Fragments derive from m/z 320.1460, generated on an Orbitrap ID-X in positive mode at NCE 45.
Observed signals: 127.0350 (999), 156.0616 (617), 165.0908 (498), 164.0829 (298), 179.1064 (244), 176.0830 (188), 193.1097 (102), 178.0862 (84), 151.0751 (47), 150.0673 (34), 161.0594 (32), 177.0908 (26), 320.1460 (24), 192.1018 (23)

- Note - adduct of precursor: [M+H]+
- Determine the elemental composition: C18H19F2NO2
- Resolved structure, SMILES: COc1cc2c(cc1OC)CN(Cc1cc(F)cc(F)c1)CC2
